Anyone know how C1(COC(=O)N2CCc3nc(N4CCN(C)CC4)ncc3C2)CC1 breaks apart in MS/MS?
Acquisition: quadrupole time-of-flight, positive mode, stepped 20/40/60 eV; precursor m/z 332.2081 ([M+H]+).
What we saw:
148.0872 999 C8H10N3+
332.2088 993 C17H26N5O2+
275.1506 550 C14H19N4O2+
177.1138 458 C9H13N4+
221.1036 383 C10H13N4O2+
174.1026 79 C10H12N3+
121.0764 56 C7H9N2+
150.1025 49 C8H12N3+
203.0930 43 C10H11N4O+
175.1007 40
205.1445 39 C11H17N4+
202.1343 35 C12H16N3+
278.1613 34 C13H20N5O2+
160.0873 32 C9H10N3+
203.1303 29 C11H15N4+
80.0500 28 C5H6N+
CCS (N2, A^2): 193.2
